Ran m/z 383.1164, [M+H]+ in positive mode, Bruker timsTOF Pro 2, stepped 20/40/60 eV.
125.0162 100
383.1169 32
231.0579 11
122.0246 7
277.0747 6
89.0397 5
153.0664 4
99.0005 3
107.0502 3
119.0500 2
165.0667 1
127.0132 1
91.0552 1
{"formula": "C21H19ClN2O3", "fragments": "277.0747 C14H14ClN2O2+; 153.0664 C7H9N2O2+; 125.0162 C7H6Cl+; 122.0246 C6H4NO2+; 89.0397 C7H5+", "groups": "amide, phenol, benzene ring, pyridine, aryl chloride", "smiles": "CN(Cc1ccc(O)cc1)C(=O)c1ccc(=O)n(Cc2ccccc2Cl)c1"}
